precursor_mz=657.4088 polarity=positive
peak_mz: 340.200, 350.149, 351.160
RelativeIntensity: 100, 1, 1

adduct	[2M+Na]+
neutral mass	317.2103
formula	C18H27N3O2
instrument	Bruker timsTOF Pro 2
collision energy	60 eV
ccs	249.2
